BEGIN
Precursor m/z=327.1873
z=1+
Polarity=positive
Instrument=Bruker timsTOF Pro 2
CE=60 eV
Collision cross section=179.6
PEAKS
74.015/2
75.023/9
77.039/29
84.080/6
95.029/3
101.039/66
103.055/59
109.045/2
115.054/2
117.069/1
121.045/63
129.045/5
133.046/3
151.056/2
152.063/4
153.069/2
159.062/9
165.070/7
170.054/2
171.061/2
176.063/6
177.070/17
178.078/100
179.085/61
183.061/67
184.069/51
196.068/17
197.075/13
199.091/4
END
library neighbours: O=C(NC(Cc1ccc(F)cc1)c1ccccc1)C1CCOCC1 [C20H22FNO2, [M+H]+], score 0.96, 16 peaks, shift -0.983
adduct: [M+H]+
candidate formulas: C20H23FN2O (+1.8 ppm), C20H26N2S (-5.0 ppm), C15H32ClO3P (+6.9 ppm); 30 CHNOPSFCl formulas within 10 ppm
formula: C20H23FN2O
diagnostic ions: 77.039 = phenyl
name: 2-[(cyclopropylmethyl)amino]-N-[1-(2-fluorophenyl)-2-phenylethyl]acetamide
smiles: O=C(CNCC1CC1)NC(Cc1ccccc1)c1ccccc1F
